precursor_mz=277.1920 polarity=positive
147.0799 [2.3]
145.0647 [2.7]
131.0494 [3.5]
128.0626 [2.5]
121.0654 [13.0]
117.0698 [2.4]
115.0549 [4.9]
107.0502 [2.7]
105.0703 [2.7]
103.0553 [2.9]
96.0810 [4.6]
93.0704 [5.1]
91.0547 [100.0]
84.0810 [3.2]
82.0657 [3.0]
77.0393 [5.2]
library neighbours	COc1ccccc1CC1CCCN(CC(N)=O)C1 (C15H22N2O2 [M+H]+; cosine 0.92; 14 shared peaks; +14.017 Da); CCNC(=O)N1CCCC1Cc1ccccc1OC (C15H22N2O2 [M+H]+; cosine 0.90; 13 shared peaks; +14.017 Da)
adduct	[M+H]+
neutral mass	276.1838
candidate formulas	C9H24N8S (+0.9 ppm), C16H24N2O2 (+3.4 ppm), C11H25ClN6 (+6.5 ppm), C13H28N2O2S (-8.8 ppm); 9 CHNOPSFCl formulas within 10 ppm
formula	C16H24N2O2
fragments	121.0654 C8H9O+; 91.0547 C7H7+; 77.0393 C6H5+
rdbe	6
name	2-{3-[(2-methoxyphenyl)methyl]piperidin-1-yl}-N-methylacetamide
smiles	C1C(Cc2ccccc2OC)CCCN1CC(=O)NC
instrument	Bruker timsTOF Pro 2
collision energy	60 eV
ccs	167.8
